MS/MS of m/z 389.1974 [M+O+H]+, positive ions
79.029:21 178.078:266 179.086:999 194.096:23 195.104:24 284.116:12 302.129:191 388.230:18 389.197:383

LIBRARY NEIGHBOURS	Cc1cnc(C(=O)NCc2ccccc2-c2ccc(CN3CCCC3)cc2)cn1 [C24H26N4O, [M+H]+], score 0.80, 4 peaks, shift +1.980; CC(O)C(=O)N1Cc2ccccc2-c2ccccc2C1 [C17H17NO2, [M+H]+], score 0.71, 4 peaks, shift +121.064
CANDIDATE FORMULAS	C23H24N4O (+0.5 ppm), C17H29ClF4N2 (-0.9 ppm), C13H25FN10S (-4.4 ppm), C22H29ClN2O (-4.4 ppm), C16H21FN10 (+4.7 ppm); 60 CHNOPSFCl formulas within 10 ppm
FORMULA	C23H24N4O
PRECURSOR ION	C23H25N4O2+
SMILES	O=C(NCc1ccccc1-c1ccc(CN2CCCC2)cc1)c1cnccn1
INSTRUMENT	Bruker timsTOF Pro 2
COLLISION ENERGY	20/40/60 eV combined
CCS	190.0
